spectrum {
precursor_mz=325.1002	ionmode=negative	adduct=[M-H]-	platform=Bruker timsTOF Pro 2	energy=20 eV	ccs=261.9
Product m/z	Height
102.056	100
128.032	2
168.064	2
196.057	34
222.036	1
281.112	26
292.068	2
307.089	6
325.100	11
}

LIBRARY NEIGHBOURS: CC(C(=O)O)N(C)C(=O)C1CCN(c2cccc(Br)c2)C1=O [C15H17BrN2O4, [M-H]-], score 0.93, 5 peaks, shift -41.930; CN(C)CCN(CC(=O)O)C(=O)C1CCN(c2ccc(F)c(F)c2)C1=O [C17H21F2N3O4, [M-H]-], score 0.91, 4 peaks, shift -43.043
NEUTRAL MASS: 326.1078
CANDIDATE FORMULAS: C15H16F2N2O4 (-1.0 ppm), C10H20ClFN6OS (-5.2 ppm), C16H23O3PS (-9.4 ppm); 67 CHNOPSFCl formulas within 10 ppm
FORMULA: C15H16F2N2O4
FRAGMENTS: 307.089 C15H13F2N2O3-, 281.112 C14H15F2N2O2-, 196.057 C10H8F2NO-, 102.056 C4H8NO2-
GROUPS: carboxylic acid; amide; lactam; benzene ring; aryl fluoride
SMILES: CC(C(=O)O)N(C)C(=O)C1CCN(c2cc(F)cc(F)c2)C1=O
